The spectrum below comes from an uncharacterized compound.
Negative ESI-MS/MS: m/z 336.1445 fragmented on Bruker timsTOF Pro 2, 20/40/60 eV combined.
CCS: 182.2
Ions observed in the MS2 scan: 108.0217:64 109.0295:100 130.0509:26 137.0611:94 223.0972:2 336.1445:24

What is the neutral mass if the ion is [M-H]-? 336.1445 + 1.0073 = 337.1518 Da.
There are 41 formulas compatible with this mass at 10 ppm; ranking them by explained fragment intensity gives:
C15H25F2NO3S -1.6 ppm, 100%
C17H23NO6 -2.3 ppm, 100%
C10H20FN7O5 +2.3 ppm, 100%
C15H22F3NO4 +5.0 ppm, 100%
C13H19N7O4 +5.7 ppm, 100%
Fragment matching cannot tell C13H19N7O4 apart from C17H23NO6; the correct formula is C17H23NO6 (-2.3 ppm, RDBE 7).
MS2 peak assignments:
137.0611 C8H9O2-, loss of C9H13NO4
130.0509 C5H8NO3-, loss of C12H14O3
109.0295 C6H5O2-, loss of C11H17NO4
108.0217 C6H4O2-, loss of C11H18NO4
Interpreted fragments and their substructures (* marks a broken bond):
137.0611 *Oc1ccccc1OCC
130.0509 *N1CCOCC1C(=O)O
109.0295 *Oc1ccccc1O*
108.0217 *Oc1ccccc1O*
Conclusion: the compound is c1(OCCCC(=O)N2CCOCC2C(=O)O)ccccc1OCC, formula C17H23NO6.
